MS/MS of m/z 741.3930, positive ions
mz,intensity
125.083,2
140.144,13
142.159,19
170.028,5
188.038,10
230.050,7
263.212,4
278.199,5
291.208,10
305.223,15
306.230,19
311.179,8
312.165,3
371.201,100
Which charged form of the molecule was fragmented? [2M+H]+. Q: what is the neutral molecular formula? C18H30N2O4S. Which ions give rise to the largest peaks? 305.223 C18H29N2O2+; 291.208 C17H27N2O2+; 188.038 C7H10NO3S+; 142.159 C9H20N+; 140.144 C9H18N+. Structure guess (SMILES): CC(=O)N1CC2(C1)C(C(=O)N1CC(C)(C)CC(C)(C)C1)CCS2(=O)=O. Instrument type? Bruker timsTOF Pro 2. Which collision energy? 60 eV. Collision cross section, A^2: 277.5.
